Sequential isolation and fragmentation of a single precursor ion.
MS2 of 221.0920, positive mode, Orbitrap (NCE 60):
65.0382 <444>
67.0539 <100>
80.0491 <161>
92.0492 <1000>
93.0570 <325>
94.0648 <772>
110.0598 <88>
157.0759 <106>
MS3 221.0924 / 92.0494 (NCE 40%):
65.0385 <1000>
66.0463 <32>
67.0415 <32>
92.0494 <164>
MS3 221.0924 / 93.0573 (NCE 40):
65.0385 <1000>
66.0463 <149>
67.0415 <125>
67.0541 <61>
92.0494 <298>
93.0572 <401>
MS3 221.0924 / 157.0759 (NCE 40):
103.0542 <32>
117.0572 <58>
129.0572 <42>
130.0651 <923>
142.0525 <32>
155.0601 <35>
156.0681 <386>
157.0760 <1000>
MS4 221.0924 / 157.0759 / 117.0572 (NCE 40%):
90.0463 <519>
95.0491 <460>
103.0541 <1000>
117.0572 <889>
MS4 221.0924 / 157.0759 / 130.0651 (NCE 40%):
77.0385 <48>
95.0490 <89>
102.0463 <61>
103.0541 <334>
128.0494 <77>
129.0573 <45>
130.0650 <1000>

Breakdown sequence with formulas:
C11H13N2O3+, minus C5H7NO3 gives C6H6N+
C11H13N2O3+, minus C5H6NO3 gives C6H7N+
C11H13N2O3+, minus CH4O3 gives C10H9N2+, minus C2H2N gives C8H7N+
C11H13N2O3+, minus CH4O3 gives C10H9N2+, minus CHN gives C9H8N+
Adduct: [M+H]+
Formula: C11H12N2O3
Smiles: O=C(O)C1CC(=O)N(Cc2cccnc2)C1
